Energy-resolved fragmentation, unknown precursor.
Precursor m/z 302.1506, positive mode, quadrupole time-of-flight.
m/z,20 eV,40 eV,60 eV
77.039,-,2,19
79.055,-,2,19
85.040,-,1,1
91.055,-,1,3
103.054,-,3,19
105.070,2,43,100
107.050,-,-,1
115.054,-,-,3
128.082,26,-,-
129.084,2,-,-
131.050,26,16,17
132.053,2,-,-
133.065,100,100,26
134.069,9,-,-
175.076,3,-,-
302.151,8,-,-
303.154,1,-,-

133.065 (C9H9O+) is most intense at low collision energy but is overtaken by 105.070 (C8H9+) at high collision energy.
1. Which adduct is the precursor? [M+H]+
2. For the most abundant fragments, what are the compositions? 133.065 C9H9O+; 131.050 C9H7O+; 128.082 C5H10N3O+; 105.070 C8H9+; 103.054 C8H7+; 79.055 C6H7+; 77.039 C6H5+
3. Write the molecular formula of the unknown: C16H19N3O3
4. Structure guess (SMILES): Cc1noc(C(C)NC(=O)CC2CCOc3ccccc32)n1
